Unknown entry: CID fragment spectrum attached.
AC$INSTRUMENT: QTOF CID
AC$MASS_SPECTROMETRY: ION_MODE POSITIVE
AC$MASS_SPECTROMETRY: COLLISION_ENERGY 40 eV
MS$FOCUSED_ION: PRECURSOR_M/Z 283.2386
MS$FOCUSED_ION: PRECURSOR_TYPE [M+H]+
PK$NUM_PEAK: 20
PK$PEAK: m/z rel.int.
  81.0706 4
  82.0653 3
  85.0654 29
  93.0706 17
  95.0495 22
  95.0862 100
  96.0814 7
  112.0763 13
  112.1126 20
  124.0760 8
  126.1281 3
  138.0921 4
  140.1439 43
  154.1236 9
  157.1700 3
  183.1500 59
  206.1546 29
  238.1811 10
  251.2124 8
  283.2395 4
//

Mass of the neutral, [M+H]+ basis: 283.2386 - 1.0073 = 282.2313 Da
How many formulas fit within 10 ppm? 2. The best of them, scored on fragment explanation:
C16H30N2O2 +2.1 ppm, 92%
C9H27FN8O +7.6 ppm, 10%
Formula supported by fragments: C16H30N2O2, +2.1 ppm, RDBE 3.
Fragment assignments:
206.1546 C13H20NO+, loss of C3H11NO
183.1500 C10H19N2O+, loss of C6H12O
140.1439 C9H18N+, loss of C7H13NO2
95.0862 C7H11+, loss of C9H20N2O2
85.0654 C5H9O+, loss of C11H22N2O
Cleaved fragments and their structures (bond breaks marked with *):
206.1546 *CC1(CNC(=O)CC2(*)CCC2)CCCC1
183.1500 *C(=O)NCC1(CN(C)C)CCCC1
140.1439 *CC1(CN(C)C)CCCC1
95.0862 *CC1(C*)CCCC1
The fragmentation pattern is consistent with COC1(CC(=O)NCC2(CN(C)C)CCCC2)CCC1, formula C16H30N2O2.
